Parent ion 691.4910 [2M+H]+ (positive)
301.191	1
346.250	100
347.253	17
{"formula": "C20H31N3O2", "fragments": "346.250 C20H32N3O2+", "groups": "tertiary amine, urea, benzene ring, piperidine", "smiles": "C1CC(C2CCCO2)CCN1C(=O)NCc1ccc(CN(C)C)cc1", "instrument": "Bruker timsTOF Pro 2", "collision_energy": "20 eV", "ccs": "262.3"}
